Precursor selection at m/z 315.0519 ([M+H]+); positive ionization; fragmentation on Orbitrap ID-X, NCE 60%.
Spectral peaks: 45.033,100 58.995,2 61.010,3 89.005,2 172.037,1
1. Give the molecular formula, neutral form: C12H9F3N4OS
2. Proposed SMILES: COCc1nn2c(-c3ccc(C(F)(F)F)cc3)nnc2s1
